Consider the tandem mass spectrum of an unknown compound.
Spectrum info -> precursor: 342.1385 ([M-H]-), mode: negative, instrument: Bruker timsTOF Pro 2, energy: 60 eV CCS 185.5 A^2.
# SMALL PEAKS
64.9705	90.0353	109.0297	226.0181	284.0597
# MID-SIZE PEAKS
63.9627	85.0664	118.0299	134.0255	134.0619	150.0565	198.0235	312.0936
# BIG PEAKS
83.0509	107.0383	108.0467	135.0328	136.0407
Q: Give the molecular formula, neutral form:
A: C16H25NO5S
Q: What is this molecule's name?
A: 2-(cyclobutylmethoxy)-N-(4,5-dimethoxy-2-methylphenyl)ethane-1-sulfonamide
Q: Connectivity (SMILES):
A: COc1cc(C)c(NS(=O)(=O)CCOCC2CCC2)cc1OC
